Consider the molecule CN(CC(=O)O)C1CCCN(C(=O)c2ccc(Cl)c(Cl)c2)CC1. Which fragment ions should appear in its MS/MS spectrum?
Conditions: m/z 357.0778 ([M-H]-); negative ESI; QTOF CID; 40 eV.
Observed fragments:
strong (>30%): 144.962 [C6H3Cl2-]
medium (5-30%): 88.041 [C3H6NO2-] 315.084
weak (<5%): 313.088 [C15H19Cl2N2O-]
